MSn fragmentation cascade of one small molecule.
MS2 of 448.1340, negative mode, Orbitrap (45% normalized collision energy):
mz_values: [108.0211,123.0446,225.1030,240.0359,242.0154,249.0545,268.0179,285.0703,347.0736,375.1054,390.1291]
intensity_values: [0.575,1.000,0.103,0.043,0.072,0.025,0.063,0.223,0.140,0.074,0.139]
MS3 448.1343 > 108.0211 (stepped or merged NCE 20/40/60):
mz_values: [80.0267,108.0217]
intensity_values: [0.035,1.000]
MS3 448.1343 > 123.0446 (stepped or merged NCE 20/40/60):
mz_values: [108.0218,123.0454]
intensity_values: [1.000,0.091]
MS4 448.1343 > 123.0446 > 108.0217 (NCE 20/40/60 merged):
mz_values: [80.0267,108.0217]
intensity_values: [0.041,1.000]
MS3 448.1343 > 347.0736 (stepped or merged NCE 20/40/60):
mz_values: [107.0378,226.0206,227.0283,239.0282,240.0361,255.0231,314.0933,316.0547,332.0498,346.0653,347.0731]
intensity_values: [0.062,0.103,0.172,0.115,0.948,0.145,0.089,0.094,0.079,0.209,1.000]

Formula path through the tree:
C24H22N3O4S- -(C17H15N3O2S)-> C7H7O2- -(CH3)-> C6H4O2-
How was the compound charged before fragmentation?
[M-H]-
Which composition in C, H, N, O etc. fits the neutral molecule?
C24H23N3O4S
In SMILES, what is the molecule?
c1ccc(OC)c(OCC(=O)Nc2ccc3c(c2)Sc2ncccc2C(=O)N3C(C)C)c1
